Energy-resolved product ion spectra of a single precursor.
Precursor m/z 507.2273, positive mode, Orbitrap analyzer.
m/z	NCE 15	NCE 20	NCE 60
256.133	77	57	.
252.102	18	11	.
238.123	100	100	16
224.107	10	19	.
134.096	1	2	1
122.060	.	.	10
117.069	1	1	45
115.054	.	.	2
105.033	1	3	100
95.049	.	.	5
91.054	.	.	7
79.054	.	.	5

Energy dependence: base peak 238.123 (C16H16NO+) at low CE -> 105.033 (C7H5O+) at high CE.
Fragmented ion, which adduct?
[M+H]+
Fragmentation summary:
256.133 C16H18NO2+; 252.102 C16H14NO2+; 238.123 C16H16NO+; 224.107 C15H14NO+; 122.060 C7H8NO+; 117.069 C9H9+; 105.033 C7H5O+
What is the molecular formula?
C32H30N2O4
Which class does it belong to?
Carboxylic acids and derivatives
Structure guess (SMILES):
O=C(NC(COC(=O)C(Cc1ccccc1)NC(=O)c1ccccc1)Cc1ccccc1)c1ccccc1
Which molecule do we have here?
Asperphenamate
List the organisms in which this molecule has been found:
Penicillium spathulatum, Begonia nantoensis, Penicillium megasporum, Penicillium brevicompactum and others
